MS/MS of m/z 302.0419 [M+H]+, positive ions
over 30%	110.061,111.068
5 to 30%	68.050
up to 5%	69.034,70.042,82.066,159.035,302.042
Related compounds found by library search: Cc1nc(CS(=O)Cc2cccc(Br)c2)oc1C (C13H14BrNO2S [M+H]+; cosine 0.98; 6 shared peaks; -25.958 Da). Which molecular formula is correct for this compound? C13H13ClFNO2S. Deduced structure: c1(Cl)cccc(F)c1CS(=O)Cc1nc(C)c(C)o1. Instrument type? Bruker timsTOF Pro 2. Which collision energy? 20/40/60 eV combined. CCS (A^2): 157.9.
